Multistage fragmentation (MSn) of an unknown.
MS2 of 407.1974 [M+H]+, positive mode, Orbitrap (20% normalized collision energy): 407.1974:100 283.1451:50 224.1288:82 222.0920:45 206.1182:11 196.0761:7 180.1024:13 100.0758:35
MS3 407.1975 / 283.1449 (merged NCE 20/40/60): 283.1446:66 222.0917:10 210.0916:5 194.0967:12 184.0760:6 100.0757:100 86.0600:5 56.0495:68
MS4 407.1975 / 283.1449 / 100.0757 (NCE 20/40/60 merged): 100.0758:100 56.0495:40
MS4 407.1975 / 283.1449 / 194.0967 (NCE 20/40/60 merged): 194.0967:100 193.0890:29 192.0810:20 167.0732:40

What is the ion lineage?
C24H27N2O4+, minus C7H8O2 gives C17H19N2O2+, minus C12H9NO gives C5H10NO+
C24H27N2O4+, minus C7H8O2 gives C17H19N2O2+, minus C3H7NO2 gives C14H12N+
- What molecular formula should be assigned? C24H26N2O4
- What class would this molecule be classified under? Indoles and derivatives / Carbazoles
- Structure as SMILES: COc1ccccc1OCCNCC(O)COc1cccc2[nH]c3ccccc3c12
- Identity: carvedilol
